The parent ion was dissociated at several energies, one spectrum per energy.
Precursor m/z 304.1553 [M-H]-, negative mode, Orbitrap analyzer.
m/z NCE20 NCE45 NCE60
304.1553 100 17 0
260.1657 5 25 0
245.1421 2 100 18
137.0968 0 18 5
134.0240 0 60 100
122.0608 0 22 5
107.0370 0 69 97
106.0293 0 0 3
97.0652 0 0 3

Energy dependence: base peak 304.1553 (C17H22NO4-) at low CE -> 134.0240 (C7H4NO2-) at high CE.
Q: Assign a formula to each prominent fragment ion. 260.1657 C16H22NO2-; 245.1421 C15H19NO2-; 137.0968 C9H13O-; 134.0240 C7H4NO2-; 122.0608 C7H8NO-; 107.0370 C6H5NO-
Anyone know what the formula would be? C17H23NO4
Connectivity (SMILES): COc1ccc(NC(=O)C2CCC(C)(C(=O)O)C2(C)C)cc1
Compound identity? 3-[(4-Methoxyanilino)carbonyl]-1,2,2-trimethylcyclopentanecarboxylic acid
